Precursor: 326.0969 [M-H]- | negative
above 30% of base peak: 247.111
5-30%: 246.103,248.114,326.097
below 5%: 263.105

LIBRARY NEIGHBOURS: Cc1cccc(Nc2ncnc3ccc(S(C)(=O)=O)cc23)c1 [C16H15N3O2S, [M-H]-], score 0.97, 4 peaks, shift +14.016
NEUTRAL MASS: 327.1041
FORMULA: C17H17N3O2S
FRAGMENTS: 247.111 C16H13N3-, 246.103 C16H12N3-
RDBE: 11
SMILES: Cc1cc(C)cc(Nc2ncnc3ccc(S(C)(=O)=O)cc23)c1
NAME: N-(3,5-dimethylphenyl)-6-methanesulfonylquinazolin-4-amine
INSTRUMENT: Bruker timsTOF Pro 2
COLLISION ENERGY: 40 eV
CCS: 184.1
